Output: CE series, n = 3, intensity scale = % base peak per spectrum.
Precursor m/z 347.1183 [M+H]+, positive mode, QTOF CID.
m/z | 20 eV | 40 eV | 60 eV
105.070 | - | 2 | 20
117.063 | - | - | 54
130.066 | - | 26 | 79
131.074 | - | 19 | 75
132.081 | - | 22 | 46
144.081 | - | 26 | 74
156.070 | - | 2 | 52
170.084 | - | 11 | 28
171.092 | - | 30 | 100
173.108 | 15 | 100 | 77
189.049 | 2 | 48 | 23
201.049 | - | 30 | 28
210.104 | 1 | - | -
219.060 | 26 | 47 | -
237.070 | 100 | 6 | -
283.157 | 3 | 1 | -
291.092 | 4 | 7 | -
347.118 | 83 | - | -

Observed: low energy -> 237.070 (C11H13N2O2S+) base peak; high energy -> 171.092 (C11H11N2+) base peak.
- Best-fit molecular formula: C16H18N4O3S
- Putative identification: 3-({[1-(2,4-dimethylphenyl)-1H-imidazol-2-yl]sulfonyl}methyl)-5-ethyl-1,2,4-oxadiazole
- Inferred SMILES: c1(C)cc(C)ccc1-n1ccnc1S(=O)(=O)Cc1noc(CC)n1
